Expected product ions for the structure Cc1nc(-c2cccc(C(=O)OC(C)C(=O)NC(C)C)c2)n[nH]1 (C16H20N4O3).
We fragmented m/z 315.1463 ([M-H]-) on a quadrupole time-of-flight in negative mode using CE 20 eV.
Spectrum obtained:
[158.072,13] [C9H8N3-] [202.062,100] [C10H8N3O2-] [243.125,13] [C13H15N4O-] [315.146,97] [C16H19N4O3-]
CCS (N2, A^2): 179.7
